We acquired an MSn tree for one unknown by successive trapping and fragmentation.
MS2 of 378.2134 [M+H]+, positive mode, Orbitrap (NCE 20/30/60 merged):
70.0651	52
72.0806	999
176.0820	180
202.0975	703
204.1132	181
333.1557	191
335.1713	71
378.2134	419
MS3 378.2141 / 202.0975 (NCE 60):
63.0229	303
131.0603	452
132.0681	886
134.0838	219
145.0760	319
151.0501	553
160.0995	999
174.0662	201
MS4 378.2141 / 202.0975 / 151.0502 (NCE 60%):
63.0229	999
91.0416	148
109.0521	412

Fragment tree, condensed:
C18H28N5O4+, minus C7H16N2O3 gives C11H12N3O+
formula	C18H27N5O4
smiles	COC(=O)C1CN(C(=O)NCc2ccnc(N3CCN(C)CC3)c2)CCO1
